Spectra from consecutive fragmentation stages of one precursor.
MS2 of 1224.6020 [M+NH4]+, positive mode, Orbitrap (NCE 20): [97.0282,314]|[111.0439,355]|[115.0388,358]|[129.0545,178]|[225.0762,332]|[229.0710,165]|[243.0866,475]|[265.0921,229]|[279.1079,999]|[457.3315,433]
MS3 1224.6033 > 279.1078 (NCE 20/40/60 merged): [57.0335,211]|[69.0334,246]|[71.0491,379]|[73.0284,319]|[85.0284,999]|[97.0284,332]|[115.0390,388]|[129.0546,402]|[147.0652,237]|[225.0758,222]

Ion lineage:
C57H94NO27+ -(C46H75NO19)-> C11H19O8+
FORMULA	C57H90O27
CLASS	Lipids and lipid-like molecules > Prenol lipids > Terpene glycosides
SMILES	CC1OC(OC2C(OC(=O)C34CCC(C)(C)CC3C3=CCC5C6(C)CC(O)C(OC7OC(CO)C(O)C(O)C7OC7OCC(O)C(O)C7O)C(C)(C(=O)O)C6CCC5(C)C3(C)CC4)OCC(O)C2O)C(O)C(O)C1OC1OCC(O)C(O)C1O
